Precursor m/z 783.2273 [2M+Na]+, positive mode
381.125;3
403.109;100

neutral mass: 380.1195
formula: C21H20N2O3S
fragments: 403.109 C21H20N2NaO3S+
rdbe: 13
instrument: Bruker timsTOF Pro 2
collision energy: 60 eV
ccs: 269.6
